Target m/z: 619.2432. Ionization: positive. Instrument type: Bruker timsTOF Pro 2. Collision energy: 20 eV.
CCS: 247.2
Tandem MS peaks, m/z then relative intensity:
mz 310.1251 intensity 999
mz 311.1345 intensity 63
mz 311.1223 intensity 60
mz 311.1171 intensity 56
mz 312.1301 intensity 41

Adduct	[2M+H]+
Formula	C16H17F2NO3
Fragments	310.1251 C16H18F2NO3+
Rdbe	8
